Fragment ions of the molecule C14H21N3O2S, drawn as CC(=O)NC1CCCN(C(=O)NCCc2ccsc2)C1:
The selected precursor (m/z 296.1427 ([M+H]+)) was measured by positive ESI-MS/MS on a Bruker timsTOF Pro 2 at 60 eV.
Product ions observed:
strong (>30%): 84.081 [C5H10N+]
medium (5-30%): 127.087 [C6H11N2O+] 126.092 [C7H12NO+] 111.027 [C6H7S+] 82.065 [C5H8N+]
weak (<5%): 100.077 [C5H10NO+] 77.039 67.054 [C5H7+]
CCS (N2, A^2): 164.5
